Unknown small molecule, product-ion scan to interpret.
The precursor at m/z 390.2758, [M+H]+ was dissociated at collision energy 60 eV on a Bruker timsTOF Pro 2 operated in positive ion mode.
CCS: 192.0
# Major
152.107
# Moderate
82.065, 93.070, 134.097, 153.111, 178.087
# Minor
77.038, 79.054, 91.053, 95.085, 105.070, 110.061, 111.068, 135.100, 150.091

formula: C22H35N3O3
smiles: C(C(=O)N1CCC(C(=O)N2CCCC(C)C2)CC1)N1CC2CC3CC2C1C3O
